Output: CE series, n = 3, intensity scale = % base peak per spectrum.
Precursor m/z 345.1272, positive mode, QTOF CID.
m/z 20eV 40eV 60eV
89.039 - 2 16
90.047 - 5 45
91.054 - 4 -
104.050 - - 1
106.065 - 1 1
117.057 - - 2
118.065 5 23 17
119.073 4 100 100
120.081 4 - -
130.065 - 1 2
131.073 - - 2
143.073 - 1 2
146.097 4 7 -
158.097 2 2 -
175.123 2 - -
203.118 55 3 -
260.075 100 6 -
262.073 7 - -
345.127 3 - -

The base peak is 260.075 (C14H14NO2S+) when the collision energy is low and 119.073 (C8H9N+) when it is high.
ADDUCT: [M+H]+
FRAGMENTS: 260.075 C14H14NO2S+; 203.118 C12H15N2O+; 119.073 C8H9N+; 118.065 C8H8N+; 90.047 C7H6+; 89.039 C7H5+
FORMULA: C18H20N2O3S
SMILES: c1ccccc1S(=O)(=O)Cc1cccc(NCC(=O)NC2CC2)c1
